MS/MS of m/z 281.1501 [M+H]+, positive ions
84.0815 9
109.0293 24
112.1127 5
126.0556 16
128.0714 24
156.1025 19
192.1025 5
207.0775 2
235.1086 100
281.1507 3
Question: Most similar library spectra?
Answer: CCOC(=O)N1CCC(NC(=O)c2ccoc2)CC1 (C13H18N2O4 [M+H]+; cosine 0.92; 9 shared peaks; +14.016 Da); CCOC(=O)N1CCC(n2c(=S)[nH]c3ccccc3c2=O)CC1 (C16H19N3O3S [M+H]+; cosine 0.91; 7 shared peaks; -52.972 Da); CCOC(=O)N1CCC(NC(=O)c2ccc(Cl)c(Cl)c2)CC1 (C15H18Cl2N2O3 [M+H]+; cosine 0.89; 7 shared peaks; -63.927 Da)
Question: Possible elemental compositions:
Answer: C14H26ClFS (+0.2 ppm), C14H20N2O4 (+1.8 ppm), C13H25ClO4 (-4.7 ppm); 18 CHNOPSFCl formulas within 10 ppm
Question: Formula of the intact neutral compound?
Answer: C14H20N2O4
Question: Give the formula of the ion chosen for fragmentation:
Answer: C14H21N2O4+
Question: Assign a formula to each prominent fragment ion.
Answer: 235.1086 C12H15N2O3+, 128.0714 C6H10NO2+, 109.0293 C6H5O2+
Question: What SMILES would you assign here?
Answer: CCOC(=O)N1CCC(NC(=O)c2occc2C)CC1
Question: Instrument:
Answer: Bruker timsTOF Pro 2
Question: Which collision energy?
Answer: 20 eV
Question: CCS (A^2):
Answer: 162.8
